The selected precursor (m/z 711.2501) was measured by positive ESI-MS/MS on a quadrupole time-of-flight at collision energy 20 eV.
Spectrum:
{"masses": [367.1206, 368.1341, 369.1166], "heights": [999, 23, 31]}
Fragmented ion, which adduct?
[2M+Na]+
Q: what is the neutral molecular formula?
C17H20N4O2S
